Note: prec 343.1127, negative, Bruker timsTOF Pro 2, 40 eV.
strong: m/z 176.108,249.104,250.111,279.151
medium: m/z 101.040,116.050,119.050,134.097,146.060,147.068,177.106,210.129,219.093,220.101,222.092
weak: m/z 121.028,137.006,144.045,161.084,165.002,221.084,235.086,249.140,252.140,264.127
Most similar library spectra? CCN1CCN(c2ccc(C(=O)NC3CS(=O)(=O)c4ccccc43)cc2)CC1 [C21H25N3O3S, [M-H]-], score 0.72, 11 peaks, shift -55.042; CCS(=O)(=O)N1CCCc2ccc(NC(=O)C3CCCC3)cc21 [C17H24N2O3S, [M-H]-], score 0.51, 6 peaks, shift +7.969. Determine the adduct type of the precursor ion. [M-H]-. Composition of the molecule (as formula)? C18H20N2O3S. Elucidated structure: CCN(C)c1ccc(C(=O)NC2CS(=O)(=O)c3ccccc32)cc1.
